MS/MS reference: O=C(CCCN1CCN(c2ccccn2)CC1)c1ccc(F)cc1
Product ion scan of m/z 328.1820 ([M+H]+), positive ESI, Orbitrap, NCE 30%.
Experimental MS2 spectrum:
(121.0759, 64);
(123.0240, 13);
(147.0916, 11);
(165.0710, 100);
(328.1816, 7)
